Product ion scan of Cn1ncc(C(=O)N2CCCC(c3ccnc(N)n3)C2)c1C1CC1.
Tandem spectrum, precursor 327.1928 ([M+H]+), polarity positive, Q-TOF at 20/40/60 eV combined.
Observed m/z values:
# Low abundance, below 5%
106.053
# Less abundant, 5-30%
205.109 94.066 105.046 80.050
# Abundant, above 30% of base peak
149.072 121.077 327.193
CCS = 174.2
